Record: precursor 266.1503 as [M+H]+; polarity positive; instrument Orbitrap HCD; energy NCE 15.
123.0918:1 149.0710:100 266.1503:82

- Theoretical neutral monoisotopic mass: 265.1426
- Candidate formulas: C13H19N3O3 (+1.4 ppm), C11H21F2N3S (+2.3 ppm), C10H20FN3O4 (-2.9 ppm), C11H24NO4P (-4.8 ppm); 5 CHNOPSFCl formulas within 5 ppm
- Which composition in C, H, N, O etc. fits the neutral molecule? C13H19N3O3
- Assign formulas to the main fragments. 149.0710 C8H9N2O+
- Structure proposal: Cc1ccc(NC(=O)NC2(CO)CCOC2)c(C)n1
